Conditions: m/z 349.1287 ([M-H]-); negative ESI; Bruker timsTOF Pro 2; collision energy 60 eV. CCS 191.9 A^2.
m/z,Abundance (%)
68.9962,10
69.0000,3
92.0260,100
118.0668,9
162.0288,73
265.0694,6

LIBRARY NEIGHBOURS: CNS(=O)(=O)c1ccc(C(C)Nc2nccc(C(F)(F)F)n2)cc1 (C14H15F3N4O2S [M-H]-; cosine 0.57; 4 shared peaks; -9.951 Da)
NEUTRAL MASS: 350.1354
CANDIDATE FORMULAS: C17H17F3N4O (+1.5 ppm), C10H14F4N10 (+5.9 ppm), C10H23FN2O10 (+6.6 ppm), C16H27FO3S2 (-7.4 ppm), C13H24Cl2N6O (-8.2 ppm); 75 CHNOPSFCl formulas within 10 ppm
FORMULA: C17H17F3N4O
FRAGMENTS: 265.0694 C12H8F3N4-; 162.0288 C5H3F3N3-; 92.0260 C4H2N3-; 68.9962 CF3-
SMILES: CC(Nc1nccc(C(F)(F)F)n1)c1ccc(NC(=O)C2CC2)cc1
NAME: N-[4-(1-{[4-(trifluoromethyl)pyrimidin-2-yl]amino}ethyl)phenyl]cyclopropanecarboxamide
